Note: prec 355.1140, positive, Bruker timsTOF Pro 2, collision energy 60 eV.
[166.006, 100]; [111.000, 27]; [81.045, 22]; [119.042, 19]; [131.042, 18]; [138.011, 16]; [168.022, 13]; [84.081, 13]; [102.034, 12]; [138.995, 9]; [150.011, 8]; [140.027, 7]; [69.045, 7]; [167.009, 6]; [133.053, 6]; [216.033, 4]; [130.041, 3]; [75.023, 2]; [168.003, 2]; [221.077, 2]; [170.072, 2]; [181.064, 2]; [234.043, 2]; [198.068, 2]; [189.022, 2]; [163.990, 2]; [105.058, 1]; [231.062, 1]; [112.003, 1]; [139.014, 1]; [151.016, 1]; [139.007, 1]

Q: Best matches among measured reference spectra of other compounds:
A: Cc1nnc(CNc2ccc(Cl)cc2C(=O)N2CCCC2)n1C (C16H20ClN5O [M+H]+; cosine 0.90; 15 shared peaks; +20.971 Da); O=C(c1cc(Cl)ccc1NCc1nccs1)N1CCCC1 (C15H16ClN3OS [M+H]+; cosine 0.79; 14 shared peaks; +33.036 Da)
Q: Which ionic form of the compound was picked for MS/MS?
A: [M+H]+
Q: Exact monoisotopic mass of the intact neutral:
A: 354.1059
Q: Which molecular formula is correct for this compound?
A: C16H17ClF2N4O
Q: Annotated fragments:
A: 166.006 C8H5ClNO+; 111.000 C6H4Cl+; 81.045 C4H5N2+
Q: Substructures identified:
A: amide; aniline nitrogen; benzene ring; pyrrolidine; imidazole; aryl chloride
Q: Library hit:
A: 4-chloro-N-{[1-(difluoromethyl)-1H-imidazol-2-yl]methyl}-2-(pyrrolidine-1-carbonyl)aniline
Q: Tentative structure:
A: n1ccn(C(F)F)c1CNc1ccc(Cl)cc1C(=O)N1CCCC1
